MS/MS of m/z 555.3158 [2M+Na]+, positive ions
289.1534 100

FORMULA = C14H22N2O3
FRAGMENTS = 289.1534 C14H22N2NaO3+
RDBE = 5
INSTRUMENT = Bruker timsTOF Pro 2
COLLISION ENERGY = 20 eV
CCS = 233.3
